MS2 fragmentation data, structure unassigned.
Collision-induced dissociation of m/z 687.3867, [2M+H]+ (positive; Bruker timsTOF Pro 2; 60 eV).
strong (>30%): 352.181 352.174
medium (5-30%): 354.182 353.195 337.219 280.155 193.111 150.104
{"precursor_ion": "C38H51N6O6+", "formula": "C19H25N3O3", "rdbe": "9", "groups": "amide; lactam; aniline nitrogen; benzene ring; piperidine", "smiles": "CN1CCC(=O)Nc2cc(C(=O)N3CCC4OCCCC4C3)ccc21"}
